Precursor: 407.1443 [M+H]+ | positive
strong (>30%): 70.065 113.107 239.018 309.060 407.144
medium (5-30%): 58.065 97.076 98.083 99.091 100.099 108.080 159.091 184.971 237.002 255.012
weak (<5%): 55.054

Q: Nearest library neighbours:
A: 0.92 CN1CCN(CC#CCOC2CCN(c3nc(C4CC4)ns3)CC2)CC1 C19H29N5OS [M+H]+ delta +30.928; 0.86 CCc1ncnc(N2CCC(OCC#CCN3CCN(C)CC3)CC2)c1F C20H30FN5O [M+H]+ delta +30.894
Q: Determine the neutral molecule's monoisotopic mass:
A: 406.1368
Q: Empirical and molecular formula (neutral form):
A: C19H27BrN4O
Q: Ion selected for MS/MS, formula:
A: C19H28BrN4O+
Q: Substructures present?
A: tertiary amine, pyridine, piperidine, piperazine, aryl bromide, alkyne
Q: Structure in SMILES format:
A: CN1CCN(CC#CCOC2CCN(c3ccncc3Br)CC2)CC1
Q: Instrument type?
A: Orbitrap ID-X
Q: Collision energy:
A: NCE 45%
